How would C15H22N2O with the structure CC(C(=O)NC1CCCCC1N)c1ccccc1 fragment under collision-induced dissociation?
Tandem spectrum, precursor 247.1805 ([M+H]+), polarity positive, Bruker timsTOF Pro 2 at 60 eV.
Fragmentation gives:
-----
77.039		72,
79.054		58,
81.070		13,
98.096		7,
103.054		38,
105.070		100,
117.057		2
-----
